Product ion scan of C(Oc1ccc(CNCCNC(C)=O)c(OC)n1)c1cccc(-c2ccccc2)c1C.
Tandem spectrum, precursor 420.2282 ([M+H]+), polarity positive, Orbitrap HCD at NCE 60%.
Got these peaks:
minor (below 5%):
141.070
moderate (5-30%):
179.086; 165.070; 153.070
major (above 30% of base peak):
181.101; 166.078
